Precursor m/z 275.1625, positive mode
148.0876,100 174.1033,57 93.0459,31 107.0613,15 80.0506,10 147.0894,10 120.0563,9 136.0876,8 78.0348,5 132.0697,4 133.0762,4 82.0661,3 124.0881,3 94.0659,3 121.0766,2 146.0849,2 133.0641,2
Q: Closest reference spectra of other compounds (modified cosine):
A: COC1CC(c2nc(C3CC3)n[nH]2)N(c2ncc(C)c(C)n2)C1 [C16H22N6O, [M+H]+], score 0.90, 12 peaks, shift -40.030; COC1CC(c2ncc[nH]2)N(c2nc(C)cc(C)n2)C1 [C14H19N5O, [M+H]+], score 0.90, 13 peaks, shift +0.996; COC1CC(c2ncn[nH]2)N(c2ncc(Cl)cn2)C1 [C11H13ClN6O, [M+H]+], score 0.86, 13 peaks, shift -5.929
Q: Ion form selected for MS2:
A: [M+H]+
Q: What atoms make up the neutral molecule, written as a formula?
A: C13H18N6O
Q: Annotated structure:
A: COC1CC(c2ncn[nH]2)N(c2ncc(C)c(C)n2)C1
Q: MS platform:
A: Bruker timsTOF Pro 2
Q: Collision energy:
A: 60 eV
Q: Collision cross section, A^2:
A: 161.8
